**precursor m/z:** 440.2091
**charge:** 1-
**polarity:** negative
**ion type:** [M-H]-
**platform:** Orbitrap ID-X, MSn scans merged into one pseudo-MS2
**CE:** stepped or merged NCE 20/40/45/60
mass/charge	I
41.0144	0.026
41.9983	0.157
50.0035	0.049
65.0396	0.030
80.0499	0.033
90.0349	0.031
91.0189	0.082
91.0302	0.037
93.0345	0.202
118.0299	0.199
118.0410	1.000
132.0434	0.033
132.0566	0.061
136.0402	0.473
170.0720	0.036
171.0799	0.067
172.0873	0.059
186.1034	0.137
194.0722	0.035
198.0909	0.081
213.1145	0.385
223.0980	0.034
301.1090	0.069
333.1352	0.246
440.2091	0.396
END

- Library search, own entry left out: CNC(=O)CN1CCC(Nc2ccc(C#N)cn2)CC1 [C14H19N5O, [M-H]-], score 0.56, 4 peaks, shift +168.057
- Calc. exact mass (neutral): 441.2165
- Molecular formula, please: C26H27N5O2
- From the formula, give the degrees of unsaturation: 16
- Likely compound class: Organoheterocyclic compounds / Piperidines
- Suggested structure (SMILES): C1(NCc2ccccc2)=Nc2ncccc2NC12CCCN(C(=O)c1ccccc1OC)C2
- Which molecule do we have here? [(2S)-3-benzyliminospiro[1,4-dihydropyrido[2,3-b]pyrazine-2,3'-piperidine]-1'-yl]-(2-methoxyphenyl)methanone
